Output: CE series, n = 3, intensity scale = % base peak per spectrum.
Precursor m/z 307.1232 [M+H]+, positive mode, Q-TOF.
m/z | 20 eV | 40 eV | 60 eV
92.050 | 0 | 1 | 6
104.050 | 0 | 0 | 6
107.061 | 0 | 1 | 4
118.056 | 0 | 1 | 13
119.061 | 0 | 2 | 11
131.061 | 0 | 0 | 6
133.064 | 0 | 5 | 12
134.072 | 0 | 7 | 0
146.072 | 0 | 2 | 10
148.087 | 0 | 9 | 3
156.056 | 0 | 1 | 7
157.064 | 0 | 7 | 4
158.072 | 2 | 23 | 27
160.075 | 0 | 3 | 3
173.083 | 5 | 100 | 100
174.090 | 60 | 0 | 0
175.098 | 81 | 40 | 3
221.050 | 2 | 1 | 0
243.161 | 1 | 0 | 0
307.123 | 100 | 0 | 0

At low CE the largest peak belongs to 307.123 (C14H19N4O2S+); by high CE, 173.083 (C9H9N4+) is largest.
FORMULA	C14H18N4O2S
SMILES	c1nnc(-c2ccccc2NS(=O)(=O)CC2CCC2)n1C
